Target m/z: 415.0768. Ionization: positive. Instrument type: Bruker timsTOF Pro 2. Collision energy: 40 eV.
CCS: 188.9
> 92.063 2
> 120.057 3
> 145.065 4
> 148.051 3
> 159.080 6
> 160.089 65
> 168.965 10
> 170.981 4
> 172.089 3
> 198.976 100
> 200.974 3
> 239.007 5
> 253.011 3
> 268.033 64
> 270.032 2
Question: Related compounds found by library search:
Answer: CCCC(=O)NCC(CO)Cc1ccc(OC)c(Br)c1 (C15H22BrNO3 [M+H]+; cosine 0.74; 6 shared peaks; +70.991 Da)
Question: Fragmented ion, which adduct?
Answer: [M+H]+
Question: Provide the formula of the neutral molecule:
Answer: C19H19BrN4O2
Question: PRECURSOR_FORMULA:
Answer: C19H20BrN4O2+
Question: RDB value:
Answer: 12
Question: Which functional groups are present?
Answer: methoxy; tertiary amine; benzene ring; pyridine; pyrrolidine; aryl bromide
Question: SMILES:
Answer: c1(C2CCCN2Cc2nc(-c3ccccn3)no2)cc(Br)ccc1OC
